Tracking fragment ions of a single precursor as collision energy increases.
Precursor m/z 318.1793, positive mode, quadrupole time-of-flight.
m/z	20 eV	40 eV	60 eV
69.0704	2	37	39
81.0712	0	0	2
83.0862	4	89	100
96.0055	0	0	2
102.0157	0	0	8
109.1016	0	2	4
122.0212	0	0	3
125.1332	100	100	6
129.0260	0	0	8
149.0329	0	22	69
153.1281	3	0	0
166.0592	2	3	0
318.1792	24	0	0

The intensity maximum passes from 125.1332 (C9H17+) at low energy to 83.0862 (C6H11+) at high energy.
How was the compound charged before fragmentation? [M+H]+
What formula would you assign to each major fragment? 149.0329 C5H4F3N2+, 125.1332 C9H17+, 83.0862 C6H11+, 69.0704 C5H9+
Which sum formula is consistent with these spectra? C15H22F3N3O
Identity: (1R,3S)-1,2,2,3-tetramethyl-N-{[4-(trifluoromethyl)-1H-imidazol-2-yl]methyl}cyclopentane-1-carboxamide
Deduced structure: CC1CCC(C)(C(=O)NCc2nc(C(F)(F)F)c[nH]2)C1(C)C
